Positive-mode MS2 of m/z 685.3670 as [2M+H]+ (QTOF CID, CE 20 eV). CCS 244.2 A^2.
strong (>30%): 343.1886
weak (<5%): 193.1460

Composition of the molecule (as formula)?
C17H22N6O2
RDB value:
10
Structure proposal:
COc1ccc(NC(=O)N2CCC(c3nnc4n3CCC4)CC2)cn1
